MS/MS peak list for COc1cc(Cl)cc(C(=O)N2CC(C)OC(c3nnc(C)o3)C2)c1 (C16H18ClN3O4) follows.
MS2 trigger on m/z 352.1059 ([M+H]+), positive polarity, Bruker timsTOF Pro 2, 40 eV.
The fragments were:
x=77.040 y=3.2 "C6H5+"
x=111.000 y=6.2 "C6H4Cl+"
x=125.988 y=8.2
x=141.011 y=32.3 "C7H6ClO+"
x=169.006 y=100.0 "C8H6ClO2+"
